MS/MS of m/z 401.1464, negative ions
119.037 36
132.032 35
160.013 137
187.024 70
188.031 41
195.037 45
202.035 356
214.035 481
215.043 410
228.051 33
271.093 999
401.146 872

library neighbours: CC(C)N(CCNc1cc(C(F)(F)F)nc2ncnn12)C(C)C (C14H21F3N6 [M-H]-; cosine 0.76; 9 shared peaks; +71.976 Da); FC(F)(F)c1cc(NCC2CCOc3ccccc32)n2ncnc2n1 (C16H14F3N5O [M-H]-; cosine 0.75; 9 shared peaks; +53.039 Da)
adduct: [M-H]-
formula: C18H17F3N8
precursor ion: C18H16F3N8-
smiles: FC(F)(F)c1cc(N2CCN(Cc3nc4ccccc4[nH]3)CC2)n2ncnc2n1
instrument: Bruker timsTOF Pro 2
collision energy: 20/40/60 eV combined
ccs: 191.3
